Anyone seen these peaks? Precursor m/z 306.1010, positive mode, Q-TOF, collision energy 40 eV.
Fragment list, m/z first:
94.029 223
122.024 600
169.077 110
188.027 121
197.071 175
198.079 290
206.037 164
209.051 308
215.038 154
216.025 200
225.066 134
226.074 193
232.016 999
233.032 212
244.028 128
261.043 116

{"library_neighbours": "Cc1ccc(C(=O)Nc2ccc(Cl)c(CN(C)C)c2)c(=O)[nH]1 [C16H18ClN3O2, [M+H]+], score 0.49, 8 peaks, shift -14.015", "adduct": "[M+H]+", "formula": "C15H16ClN3O2", "rdbe": "9", "name": "N-{4-chloro-3-[(dimethylamino)methyl]phenyl}-2-oxo-1,2-dihydropyridine-4-carboxamide", "smiles": "CN(C)Cc1cc(NC(=O)c2cc[nH]c(=O)c2)ccc1Cl"}
